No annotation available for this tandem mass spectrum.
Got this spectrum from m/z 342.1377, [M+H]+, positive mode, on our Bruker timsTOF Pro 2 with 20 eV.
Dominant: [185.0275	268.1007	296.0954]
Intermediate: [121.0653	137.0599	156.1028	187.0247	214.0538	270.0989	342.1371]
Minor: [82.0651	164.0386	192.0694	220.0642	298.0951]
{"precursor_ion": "C16H24NO5S+", "neutral_losses": "C2H6O (ethanol) to 296.0954; C3H6O2 (C3H6O2 (methyl acetate or propionic acid)) to 268.1007", "formula": "C16H23NO5S", "groups": "ester, methoxy, sulfonamide, benzene ring, piperidine", "smiles": "CCOC(=O)C1CCN(S(=O)(=O)c2ccc(C)cc2OC)CC1", "name": "ethyl 1-(2-methoxy-4-methylbenzenesulfonyl)piperidine-4-carboxylate"}
